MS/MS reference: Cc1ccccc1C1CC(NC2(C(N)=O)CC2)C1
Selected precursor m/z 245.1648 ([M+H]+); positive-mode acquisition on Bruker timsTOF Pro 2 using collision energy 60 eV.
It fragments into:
77.0390 45 C6H5+
79.0548 28 C6H7+
89.0390 4 C7H5+
91.0549 47 C7H7+
102.0476 4 C8H6+
103.0554 27 C8H7+
105.0707 71 C8H9+
115.0553 100 C9H7+
117.0714 11 C9H9+
127.0546 15 C10H7+
128.0629 59 C10H8+
129.0707 78 C10H9+
Ion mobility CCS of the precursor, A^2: 161.9
